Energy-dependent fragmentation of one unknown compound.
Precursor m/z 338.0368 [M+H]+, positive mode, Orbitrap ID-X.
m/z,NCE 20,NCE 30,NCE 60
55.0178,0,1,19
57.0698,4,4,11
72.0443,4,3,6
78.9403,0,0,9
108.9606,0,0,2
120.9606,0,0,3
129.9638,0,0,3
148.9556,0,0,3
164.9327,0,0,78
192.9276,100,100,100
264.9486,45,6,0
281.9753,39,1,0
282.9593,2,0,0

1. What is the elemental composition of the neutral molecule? C13H17Cl2NO3S
2. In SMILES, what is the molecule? CC(C)(C)NC(=O)CCS(=O)(=O)c1cc(Cl)ccc1Cl
